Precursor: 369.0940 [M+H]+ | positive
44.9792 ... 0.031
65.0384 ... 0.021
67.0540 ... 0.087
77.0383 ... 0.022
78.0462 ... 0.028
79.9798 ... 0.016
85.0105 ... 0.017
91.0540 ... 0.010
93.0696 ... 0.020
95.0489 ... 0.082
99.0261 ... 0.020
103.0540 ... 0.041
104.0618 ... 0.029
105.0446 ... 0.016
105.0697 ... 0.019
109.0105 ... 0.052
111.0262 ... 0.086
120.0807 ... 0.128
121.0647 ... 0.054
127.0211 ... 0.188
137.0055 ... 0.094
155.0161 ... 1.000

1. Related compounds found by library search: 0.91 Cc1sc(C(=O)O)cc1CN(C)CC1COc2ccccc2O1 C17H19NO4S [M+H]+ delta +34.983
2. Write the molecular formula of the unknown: C16H20N2O4S2
3. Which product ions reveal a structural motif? 77.0383 = phenyl
4. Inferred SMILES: Cc1sc(C(=O)O)cc1CN(C)C(C)c1ccc(S(N)(=O)=O)cc1
5. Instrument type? Orbitrap ID-X
6. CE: NCE 60
